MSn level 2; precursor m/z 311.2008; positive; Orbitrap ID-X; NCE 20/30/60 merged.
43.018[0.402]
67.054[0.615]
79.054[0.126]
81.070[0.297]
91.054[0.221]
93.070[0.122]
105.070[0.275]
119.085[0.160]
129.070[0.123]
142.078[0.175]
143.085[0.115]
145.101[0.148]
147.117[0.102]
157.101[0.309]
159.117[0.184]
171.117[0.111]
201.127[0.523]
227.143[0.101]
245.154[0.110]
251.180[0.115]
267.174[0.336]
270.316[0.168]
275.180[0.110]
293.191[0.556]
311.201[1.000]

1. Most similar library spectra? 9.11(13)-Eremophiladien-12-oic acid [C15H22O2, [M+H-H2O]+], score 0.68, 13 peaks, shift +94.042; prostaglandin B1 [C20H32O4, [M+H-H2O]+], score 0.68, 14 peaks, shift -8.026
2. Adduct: [M+H-2H2O]+
3. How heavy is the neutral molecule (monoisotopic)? 346.2144
4. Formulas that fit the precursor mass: C21H30O4 (+0.7 ppm), C16H31ClN4O2 (+3.2 ppm), C15H31N4O3P (+3.7 ppm), C22H31FS (+4.6 ppm); 12 CHNOPSFCl formulas within 5 ppm
5. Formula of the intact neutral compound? C21H30O4
6. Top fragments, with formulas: 293.191 C21H25O+; 201.127 C14H17O+; 67.054 C5H7+
7. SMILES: CC(=O)C1=CCC2C3CC=C4CC(O)CC(O)C4(C)C3C(O)CC12C
